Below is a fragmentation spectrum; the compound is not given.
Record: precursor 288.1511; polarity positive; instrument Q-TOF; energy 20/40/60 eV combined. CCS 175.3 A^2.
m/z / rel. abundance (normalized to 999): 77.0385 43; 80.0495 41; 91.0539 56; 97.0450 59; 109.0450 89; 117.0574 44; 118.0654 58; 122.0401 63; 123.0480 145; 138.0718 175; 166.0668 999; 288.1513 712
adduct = [M+H]+
precursor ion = C16H19FN3O+
fragments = 166.0668 C9H9FNO+; 138.0718 C8H9FN+; 123.0480 C7H6FN+; 122.0401 C7H5FN+; 109.0450 C7H6F+
formula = C16H18FN3O
smiles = n1ccc(C(C)NC(=O)c2ccc(N(C)C)c(F)c2)cc1
